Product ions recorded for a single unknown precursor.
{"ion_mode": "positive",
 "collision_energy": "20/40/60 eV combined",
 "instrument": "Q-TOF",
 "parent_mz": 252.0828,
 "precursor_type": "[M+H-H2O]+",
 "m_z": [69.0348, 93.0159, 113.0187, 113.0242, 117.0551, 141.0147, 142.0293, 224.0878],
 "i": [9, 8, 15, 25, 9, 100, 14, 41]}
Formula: C13H13F2NO3
Name: 1-(3,5-difluorobenzoyl)piperidine-2-carboxylic acid
Smiles: O=C(O)C1CCCCN1C(=O)c1cc(F)cc(F)c1
